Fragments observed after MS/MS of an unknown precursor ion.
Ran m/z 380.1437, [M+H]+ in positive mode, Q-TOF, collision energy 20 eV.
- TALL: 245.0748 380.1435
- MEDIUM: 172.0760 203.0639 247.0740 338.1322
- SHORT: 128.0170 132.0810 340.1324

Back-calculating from [M+H]+, 380.1437 - 1.0073 yields a neutral mass of 379.1364 Da.
108 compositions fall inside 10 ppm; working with C21H21N3O2S (+2.6 ppm; RDBE 13).
Observed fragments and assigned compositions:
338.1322 C19H20N3OS+, loss of ketene (C2H2O)
245.0748 C13H13N2OS+, loss of C8H9NO
203.0639 C11H11N2S+, loss of C10H11NO2
132.0810 C9H10N+, loss of C12H12N2O2S
Substructures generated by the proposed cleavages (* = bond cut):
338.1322 *N(c1ccc(C)cc1)c1nc(CN2CCOc3ccccc32)cs1
245.0748 *Cc1csc(N(C(C)=O)c2ccc(C)cc2)n1
203.0639 *Cc1csc(N(*)c2ccc(C)cc2)n1
Output: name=N-{4-[(3,4-dihydro-2H-1,4-benzoxazin-4-yl)methyl]-1,3-thiazol-2-yl}-N-(4-methylphenyl)acetamide; formula=C21H21N3O2S; smiles=CC(=O)N(c1ccc(C)cc1)c1nc(CN2CCOc3ccccc32)cs1
